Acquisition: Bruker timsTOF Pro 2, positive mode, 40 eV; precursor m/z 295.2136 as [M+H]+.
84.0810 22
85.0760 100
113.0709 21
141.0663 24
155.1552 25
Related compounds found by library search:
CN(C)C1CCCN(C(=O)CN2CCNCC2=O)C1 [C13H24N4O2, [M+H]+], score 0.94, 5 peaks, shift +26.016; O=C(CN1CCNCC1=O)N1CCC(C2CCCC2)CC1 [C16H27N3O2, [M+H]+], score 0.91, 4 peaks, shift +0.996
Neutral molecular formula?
C15H26N4O2
Any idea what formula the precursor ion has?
C15H27N4O2+
Can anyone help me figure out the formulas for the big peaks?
155.1552 C9H19N2+, 141.0663 C6H9N2O2+, 85.0760 C4H9N2+
SMILES:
C(C1CCN(C(=O)CN2CCNCC2=O)C1)N1CCCC1
